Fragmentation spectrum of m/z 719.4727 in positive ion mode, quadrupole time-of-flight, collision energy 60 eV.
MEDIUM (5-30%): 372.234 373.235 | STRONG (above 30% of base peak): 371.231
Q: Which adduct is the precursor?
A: [2M+Na]+
Q: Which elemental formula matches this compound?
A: C20H32N2O3
Q: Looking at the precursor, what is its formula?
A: C40H64N4NaO6+
